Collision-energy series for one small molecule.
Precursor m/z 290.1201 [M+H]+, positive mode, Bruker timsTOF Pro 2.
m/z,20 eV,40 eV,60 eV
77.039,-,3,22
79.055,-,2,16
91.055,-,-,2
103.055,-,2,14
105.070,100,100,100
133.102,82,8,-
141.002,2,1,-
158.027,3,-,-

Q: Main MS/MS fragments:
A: 133.102 C10H13+; 105.070 C8H9+; 103.055 C8H7+; 79.055 C6H7+; 77.039 C6H5+
Q: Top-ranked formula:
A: C16H19NO2S
Q: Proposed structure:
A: Cc1ccccc1CC(C)NS(=O)(=O)c1ccccc1
